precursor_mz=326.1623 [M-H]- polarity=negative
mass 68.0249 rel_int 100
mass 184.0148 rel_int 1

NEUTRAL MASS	327.1695
CANDIDATE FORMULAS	C17H21N5O2 (+0.2 ppm), C14H30FNO2S2 (-1.9 ppm), C14H25ClF3N3 (+2.0 ppm), C12H21F4N5O (+4.1 ppm); 15 CHNOPSFCl formulas within 5 ppm
FORMULA	C17H21N5O2
SMILES	Cc1ccccc1C(=O)NCC(=O)N1CCCC(n2cncn2)C1
INSTRUMENT	Orbitrap ID-X
COLLISION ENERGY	NCE 60%
